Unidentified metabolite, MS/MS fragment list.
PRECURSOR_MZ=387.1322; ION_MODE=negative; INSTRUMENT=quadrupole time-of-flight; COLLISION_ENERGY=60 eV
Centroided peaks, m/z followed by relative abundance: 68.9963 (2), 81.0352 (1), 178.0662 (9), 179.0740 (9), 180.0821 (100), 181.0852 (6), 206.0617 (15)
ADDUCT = [M-H]-
FRAGMENTS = 180.0821 C13H10N-; 179.0740 C13H9N-; 178.0662 C13H8N-
FORMULA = C21H19F3N2O2
GROUPS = amide, alcohol, benzene ring, indole, piperidine, pyrrolidine, trifluoromethyl
SMILES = O=C(Cc1cccc2c1[nH]c1ccccc12)N1CC2CC1CC2(O)C(F)(F)F
